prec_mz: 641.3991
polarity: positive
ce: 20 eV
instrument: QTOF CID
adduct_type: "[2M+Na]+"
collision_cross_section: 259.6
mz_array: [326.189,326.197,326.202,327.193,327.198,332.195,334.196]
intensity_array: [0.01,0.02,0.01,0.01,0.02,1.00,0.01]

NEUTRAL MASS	309.2052
FORMULA	C16H27N3O3
